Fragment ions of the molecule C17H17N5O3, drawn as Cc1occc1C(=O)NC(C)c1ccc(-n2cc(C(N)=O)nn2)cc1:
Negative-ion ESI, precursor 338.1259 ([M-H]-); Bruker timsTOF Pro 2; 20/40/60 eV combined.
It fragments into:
mass=83.025;height=2, mass=116.050;height=13, mass=123.032;height=2, mass=124.040;height=16, mass=141.046;height=4, mass=142.066;height=16, mass=143.062;height=9, mass=157.077;height=4, mass=159.056;height=7, mass=185.072;height=17, mass=186.068;height=4, mass=200.083;height=3, mass=251.083;height=6, mass=267.114;height=5, mass=294.088;height=5, mass=338.125;height=100
CCS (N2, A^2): 190.5
